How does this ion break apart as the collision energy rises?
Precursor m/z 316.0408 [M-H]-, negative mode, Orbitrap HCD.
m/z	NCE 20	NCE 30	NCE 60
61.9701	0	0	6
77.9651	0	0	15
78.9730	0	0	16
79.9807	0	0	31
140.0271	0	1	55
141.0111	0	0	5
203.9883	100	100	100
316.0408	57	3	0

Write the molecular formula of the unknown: C13H16ClNO4S. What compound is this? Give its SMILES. Cc1cc(Cl)ccc1S(=O)(=O)NCC1(C(=O)O)CCC1.
